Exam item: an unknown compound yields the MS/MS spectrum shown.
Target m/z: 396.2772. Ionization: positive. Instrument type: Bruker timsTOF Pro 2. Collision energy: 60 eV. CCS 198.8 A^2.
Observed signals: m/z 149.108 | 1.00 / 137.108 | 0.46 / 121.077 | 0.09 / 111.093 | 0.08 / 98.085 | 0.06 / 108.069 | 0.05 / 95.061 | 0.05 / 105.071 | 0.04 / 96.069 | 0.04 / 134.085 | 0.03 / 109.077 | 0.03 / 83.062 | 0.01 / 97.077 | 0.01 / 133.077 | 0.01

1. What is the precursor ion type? [M+H]+
2. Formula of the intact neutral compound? C23H33N5O
3. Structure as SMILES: Cc1nc2n(c1CN1CCN(CC(=O)NC(C)c3ccccc3)CC1)CCCC2
